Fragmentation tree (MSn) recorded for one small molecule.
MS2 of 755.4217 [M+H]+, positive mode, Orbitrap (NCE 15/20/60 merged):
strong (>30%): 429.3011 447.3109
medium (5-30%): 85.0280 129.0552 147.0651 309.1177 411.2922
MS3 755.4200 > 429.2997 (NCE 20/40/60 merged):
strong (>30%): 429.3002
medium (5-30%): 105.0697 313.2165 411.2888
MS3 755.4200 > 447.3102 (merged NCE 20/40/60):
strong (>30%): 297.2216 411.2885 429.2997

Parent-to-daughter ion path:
C39H63O14+ -(C12H22O10)-> C27H41O4+
C39H63O14+ -(C12H20O9)-> C27H43O5+
FORMULA: C39H62O14
NAME: 25(R)-3
SMILES: CC1CCC2(OC1)OC1CC3C4CC(=O)C5CC(OC6OC(CO)C(O)C(O)C6OC6OC(C)C(O)C(O)C6O)CCC5(C)C4CCC3(C)C1(O)C2C
